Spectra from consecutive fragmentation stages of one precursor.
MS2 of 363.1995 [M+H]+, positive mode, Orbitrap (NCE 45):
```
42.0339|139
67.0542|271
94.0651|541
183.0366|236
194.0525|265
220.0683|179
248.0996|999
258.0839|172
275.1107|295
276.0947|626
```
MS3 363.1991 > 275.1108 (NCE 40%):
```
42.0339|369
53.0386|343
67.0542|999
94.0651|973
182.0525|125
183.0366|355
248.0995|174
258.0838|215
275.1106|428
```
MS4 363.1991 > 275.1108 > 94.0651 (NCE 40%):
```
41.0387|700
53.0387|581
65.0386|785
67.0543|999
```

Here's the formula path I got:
C19H25F2N4O+ -(C5H12O)-> C14H13F2N4+ -(C8H5F2N3)-> C6H8N+
1. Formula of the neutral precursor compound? C19H24F2N4O
2. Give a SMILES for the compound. CCCC(C)NC(=O)C1CCCN(c2cnc3cc(F)c(F)cc3n2)C1
